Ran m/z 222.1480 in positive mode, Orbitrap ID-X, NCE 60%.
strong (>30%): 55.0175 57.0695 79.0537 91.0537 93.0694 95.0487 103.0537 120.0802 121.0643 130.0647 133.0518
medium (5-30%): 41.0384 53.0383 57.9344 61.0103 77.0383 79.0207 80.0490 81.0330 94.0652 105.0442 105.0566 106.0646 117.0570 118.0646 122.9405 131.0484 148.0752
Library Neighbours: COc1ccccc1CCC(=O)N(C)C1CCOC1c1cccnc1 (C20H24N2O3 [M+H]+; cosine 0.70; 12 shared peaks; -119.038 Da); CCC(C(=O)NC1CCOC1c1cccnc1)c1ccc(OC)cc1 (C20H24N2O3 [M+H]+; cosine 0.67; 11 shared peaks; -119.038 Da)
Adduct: [M+H-H2O]+
Neutral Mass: 239.1521
Candidate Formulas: C8H22ClN5O (0.0 ppm), C7H22N5O2P (+0.7 ppm), C11H23F2NS (-2.7 ppm), C6H18FN7O2 (+2.9 ppm), C13H21NO3 (-3.6 ppm)
Formula: C13H21NO3
Fragments: 133.0518 C8H7NO+; 130.0647 C9H8N+; 121.0643 C8H9O+; 103.0537 C8H7+; 93.0694 C7H9+; 91.0537 C7H7+; 79.0537 C6H7+; 57.0695 C4H9+
Smiles: c1(C(O)CNC(C)(C)C)ccc(O)c(CO)c1
Name: Salbutamol
